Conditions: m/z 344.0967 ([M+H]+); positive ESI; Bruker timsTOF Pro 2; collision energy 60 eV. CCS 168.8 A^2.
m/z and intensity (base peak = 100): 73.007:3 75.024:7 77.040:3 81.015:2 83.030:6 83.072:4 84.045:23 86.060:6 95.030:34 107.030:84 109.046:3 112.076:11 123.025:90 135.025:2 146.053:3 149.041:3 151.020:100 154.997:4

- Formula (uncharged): C15H18FNO5S
- Which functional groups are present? methoxy, sulfonamide, benzene ring, morpholine, furan, aryl fluoride
- Give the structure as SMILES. COCCC1COCCN1S(=O)(=O)c1cc2cc(F)ccc2o1
